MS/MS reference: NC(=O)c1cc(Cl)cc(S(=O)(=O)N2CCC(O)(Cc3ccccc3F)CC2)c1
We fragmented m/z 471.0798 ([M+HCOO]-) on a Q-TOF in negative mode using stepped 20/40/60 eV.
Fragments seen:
109.046   7
154.006   12
179.002   5
181.017   4
201.973   2
217.968   23
232.979   15
244.979   65
315.021   74
405.067   23
425.074   100
471.079   6
